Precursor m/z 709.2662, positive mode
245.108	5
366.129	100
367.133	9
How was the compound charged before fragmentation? [2M+Na]+. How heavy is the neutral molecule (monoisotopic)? 343.1388. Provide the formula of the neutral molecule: C15H25N3O2S2. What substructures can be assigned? sulfonamide, piperidine, thiazole. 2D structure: CC(C)NS(=O)(=O)N1CCCC(c2nc3c(s2)CCCC3)C1. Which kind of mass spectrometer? Bruker timsTOF Pro 2. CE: 20 eV. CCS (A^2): 248.9.
